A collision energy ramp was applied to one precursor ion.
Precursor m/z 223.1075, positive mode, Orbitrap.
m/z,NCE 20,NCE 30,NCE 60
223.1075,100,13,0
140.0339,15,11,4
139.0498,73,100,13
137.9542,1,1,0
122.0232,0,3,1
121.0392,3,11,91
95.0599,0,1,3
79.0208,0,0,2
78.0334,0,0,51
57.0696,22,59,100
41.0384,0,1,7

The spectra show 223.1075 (C11H15N2O3+) as the strongest signal at low energy, with 57.0696 (C4H9+) taking its place at high energy.
- Which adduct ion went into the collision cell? [M+H]+
- Which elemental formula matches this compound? C11H14N2O3
- Identify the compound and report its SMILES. CC(C)(C)C(=O)Nc1ccncc1C(=O)O
